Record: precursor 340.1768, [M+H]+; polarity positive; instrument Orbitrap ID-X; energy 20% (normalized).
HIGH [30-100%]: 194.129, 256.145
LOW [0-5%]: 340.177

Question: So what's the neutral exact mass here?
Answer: 339.1695
Question: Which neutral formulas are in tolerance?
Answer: C18H21N5O2 (0.0 ppm), C10H22F5N5O2 (+0.5 ppm), C13H24F3N5S (-2.7 ppm); 17 CHNOPSFCl formulas within 5 ppm
Question: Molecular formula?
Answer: C18H21N5O2
Question: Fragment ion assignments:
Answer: 256.145 C15H18N3O+; 194.129 C10H16N3O+
Question: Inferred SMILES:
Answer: Cc1noc(CN2CCC(Cn3cnc4ccccc4c3=O)CC2)n1
